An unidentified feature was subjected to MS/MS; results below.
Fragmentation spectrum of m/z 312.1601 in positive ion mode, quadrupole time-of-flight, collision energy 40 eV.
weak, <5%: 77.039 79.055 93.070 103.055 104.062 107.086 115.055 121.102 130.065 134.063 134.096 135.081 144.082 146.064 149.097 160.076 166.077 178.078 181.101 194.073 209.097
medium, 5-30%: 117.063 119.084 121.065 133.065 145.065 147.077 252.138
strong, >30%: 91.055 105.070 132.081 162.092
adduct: [M+H]+
formula: C19H21NO3
groups: amide; methoxy; benzene ring
smiles: COC(C(=O)N1CCOc2ccc(C)cc2C1)c1ccccc1
